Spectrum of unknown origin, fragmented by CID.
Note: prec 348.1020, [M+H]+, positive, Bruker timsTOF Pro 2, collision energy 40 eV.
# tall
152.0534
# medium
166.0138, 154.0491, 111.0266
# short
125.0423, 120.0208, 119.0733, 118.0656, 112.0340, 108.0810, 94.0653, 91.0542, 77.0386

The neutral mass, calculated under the [M+H]+ assumption, is 348.1020 - 1.0073 = 347.0947 Da.
Accurate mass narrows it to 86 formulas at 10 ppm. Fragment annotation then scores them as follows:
C13H18FN3O5S -1.1 ppm, 100%
C11H12F3N7O3 -1.9 ppm, 100%
C16H17N3O4S +2.2 ppm, 100%
C14H22NO5PS -2.6 ppm, 100%
Fragment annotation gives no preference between C16H17N3O4S and C11H12F3N7O3; C16H17N3O4S is the formula (+2.2 ppm, RDBE 10).
What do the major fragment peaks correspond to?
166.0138 C7H4NO4+, loss of C9H14N2S
152.0534 C8H10NS+, loss of C8H8N2O4
Interpreted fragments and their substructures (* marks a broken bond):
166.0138 *C(=O)c1ccc(O)c([N+](=O)[O-])c1
152.0534 *Cc1nc2c(s1)CCCC2
Confirmed: CN(Cc1nc2c(s1)CCCC2)C(=O)c1ccc(O)c([N+](=O)[O-])c1 (C16H17N3O4S).
